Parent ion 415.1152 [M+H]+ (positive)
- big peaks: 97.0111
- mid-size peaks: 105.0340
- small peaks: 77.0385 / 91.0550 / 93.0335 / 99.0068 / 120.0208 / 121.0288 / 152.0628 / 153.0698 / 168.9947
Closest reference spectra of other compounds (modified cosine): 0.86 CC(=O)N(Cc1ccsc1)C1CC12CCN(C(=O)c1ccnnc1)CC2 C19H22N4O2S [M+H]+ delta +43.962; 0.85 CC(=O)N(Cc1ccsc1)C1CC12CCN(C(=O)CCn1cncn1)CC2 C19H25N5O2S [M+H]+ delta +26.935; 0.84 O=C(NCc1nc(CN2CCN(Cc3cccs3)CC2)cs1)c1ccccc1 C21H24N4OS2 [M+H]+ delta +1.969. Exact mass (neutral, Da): 414.1072. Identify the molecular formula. C21H22N2O3S2. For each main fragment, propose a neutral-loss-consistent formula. 105.0340 C7H5O+, 97.0111 C5H5S+, 91.0550 C7H7+, 77.0385 C6H5+. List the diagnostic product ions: 105.0340 = benzoyl; 91.0550 = benzyl/tropylium; 77.0385 = phenyl. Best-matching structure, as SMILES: c1cc(C(=O)N(CC)Cc2cccs2)cc(S(=O)(=O)NCc2ccccc2)c1. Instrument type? Bruker timsTOF Pro 2. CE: 60 eV. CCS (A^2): 191.5.
